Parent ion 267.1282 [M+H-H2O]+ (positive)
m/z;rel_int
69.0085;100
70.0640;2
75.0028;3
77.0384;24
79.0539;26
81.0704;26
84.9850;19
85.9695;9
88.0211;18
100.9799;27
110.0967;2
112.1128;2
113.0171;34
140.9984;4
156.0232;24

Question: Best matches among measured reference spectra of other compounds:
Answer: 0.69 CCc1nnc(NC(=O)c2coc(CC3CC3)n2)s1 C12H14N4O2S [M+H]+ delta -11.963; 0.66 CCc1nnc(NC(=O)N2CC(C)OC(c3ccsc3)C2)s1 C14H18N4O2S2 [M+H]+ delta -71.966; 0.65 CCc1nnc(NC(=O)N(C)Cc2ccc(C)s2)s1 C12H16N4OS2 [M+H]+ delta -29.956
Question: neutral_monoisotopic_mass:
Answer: 284.1307
Question: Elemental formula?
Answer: C12H20N4O2S
Question: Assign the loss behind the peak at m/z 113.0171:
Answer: C8H14N2O
Question: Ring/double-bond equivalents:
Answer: 5
Question: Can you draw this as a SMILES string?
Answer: CCc1nnc(NC(=O)N(C)CC2(O)CCCC2)s1
Question: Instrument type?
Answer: Bruker timsTOF Pro 2
Question: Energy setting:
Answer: 60 eV
Question: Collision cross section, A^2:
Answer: 159.2
